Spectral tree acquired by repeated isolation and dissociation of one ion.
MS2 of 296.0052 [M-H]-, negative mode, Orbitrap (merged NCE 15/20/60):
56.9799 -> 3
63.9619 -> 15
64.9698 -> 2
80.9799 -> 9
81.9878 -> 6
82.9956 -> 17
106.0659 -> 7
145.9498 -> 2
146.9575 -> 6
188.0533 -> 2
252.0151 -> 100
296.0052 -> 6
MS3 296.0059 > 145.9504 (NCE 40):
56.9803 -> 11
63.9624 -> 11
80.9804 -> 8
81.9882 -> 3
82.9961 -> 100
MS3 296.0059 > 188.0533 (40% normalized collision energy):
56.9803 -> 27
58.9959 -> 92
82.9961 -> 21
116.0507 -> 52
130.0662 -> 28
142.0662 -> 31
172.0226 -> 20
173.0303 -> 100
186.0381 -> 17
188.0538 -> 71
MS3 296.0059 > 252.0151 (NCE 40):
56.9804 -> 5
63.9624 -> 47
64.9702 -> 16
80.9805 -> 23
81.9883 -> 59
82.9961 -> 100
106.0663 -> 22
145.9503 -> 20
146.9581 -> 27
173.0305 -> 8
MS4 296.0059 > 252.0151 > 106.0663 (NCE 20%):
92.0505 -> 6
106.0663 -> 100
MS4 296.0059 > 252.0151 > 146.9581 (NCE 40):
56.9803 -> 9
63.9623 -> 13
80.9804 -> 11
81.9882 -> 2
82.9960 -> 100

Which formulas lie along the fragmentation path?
C12H10NO4S2- -(C8H8NO2)-> C4H2O2S2-
C12H10NO4S2- -(CO2)-> C11H10NO2S2- -(C4H2O2S2)-> C7H8N-
C12H10NO4S2- -(CO2)-> C11H10NO2S2- -(C7H7N)-> C4H3O2S2-
1. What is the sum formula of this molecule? C12H11NO4S2
2. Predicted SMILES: CN(c1ccccc1)S(=O)(=O)c1csc(C(=O)O)c1
